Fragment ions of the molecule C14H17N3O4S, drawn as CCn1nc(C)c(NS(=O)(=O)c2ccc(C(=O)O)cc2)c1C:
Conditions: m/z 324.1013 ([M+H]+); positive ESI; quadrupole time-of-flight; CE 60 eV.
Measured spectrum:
INTENSE [30-100%] at m/z 124.088 [C6H10N3+].
MODERATE [5-30%] at m/z 107.061 [C6H7N2+] 97.077 [C5H9N2+] 83.061 80.050 [C5H6N+] 70.065.
FAINT [0-5%] at m/z 138.104 [C7H12N3+] 111.080 110.072 [C5H8N3+] 82.052 71.074.
CCS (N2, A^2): 175.7
